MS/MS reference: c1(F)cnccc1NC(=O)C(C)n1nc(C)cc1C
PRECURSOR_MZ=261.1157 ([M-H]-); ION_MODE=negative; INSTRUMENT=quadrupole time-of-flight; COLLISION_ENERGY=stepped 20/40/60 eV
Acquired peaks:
261.1145 71 C13H14FN4O-
241.1082 100 C13H13N4O-
211.0868 2
165.0489 3
147.0560 5 C8H7N2O-
146.0471 9 C8H6N2O-
146.0434 3
133.0424 7
121.0756 7 C7H9N2-
120.0442 2 C7H6NO-
119.0251 17 C6H3N2O-
111.0362 12 C5H4FN2-
108.0301 2
95.0612 27 C5H7N2-
91.0300 2 C5H3N2-
Ion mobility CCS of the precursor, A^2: 161.9
